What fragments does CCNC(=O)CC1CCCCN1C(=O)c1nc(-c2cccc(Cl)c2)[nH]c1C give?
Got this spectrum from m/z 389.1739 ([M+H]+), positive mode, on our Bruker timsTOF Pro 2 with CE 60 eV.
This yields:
84.081:48 137.016:3 138.012:4 150.011:8 156.068:3 164.027:25 178.006:13 191.037:5 218.048:3 219.033:100
Collision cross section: 196.0
